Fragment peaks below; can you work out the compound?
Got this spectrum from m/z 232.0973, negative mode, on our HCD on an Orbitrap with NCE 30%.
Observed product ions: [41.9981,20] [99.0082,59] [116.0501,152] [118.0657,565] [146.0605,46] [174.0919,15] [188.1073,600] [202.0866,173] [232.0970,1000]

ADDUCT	[M-H]-
NEUTRAL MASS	233.1052
PRECURSOR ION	C13H14NO3-
FRAGMENTS	202.0866 C12H12NO2-; 188.1073 C12H14NO-; 118.0657 C8H8N-; 116.0501 C8H6N-; 99.0082 C4H3O3-
NEUTRAL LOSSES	CH2O (formaldehyde) to 202.0866, CO2 (carbon dioxide) to 188.1073
FORMULA	C13H15NO3
RDBE	7
GROUPS	carboxylic acid; lactam; benzene ring
SMILES	Cc1ccc(CN2CC(C(=O)O)CC2=O)cc1
